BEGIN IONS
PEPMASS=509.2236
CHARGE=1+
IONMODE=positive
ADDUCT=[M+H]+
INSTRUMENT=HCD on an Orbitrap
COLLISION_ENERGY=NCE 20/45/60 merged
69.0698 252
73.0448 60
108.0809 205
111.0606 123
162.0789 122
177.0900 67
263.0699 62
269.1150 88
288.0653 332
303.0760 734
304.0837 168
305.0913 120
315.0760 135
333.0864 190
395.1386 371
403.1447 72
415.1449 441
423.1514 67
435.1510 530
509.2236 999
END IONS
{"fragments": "435.1510 C20H22ClF2N6O+, 415.1449 C20H21ClFN6O+, 303.0760 C13H12ClN6O+", "formula": "C24H31ClF2N6O2", "smiles": "CC1CN(c2ncc(Cl)c(Nc3ccc4c(c3)n(CCC(C)(C)O)c(=O)n4C)n2)CC(C)C1(F)F"}
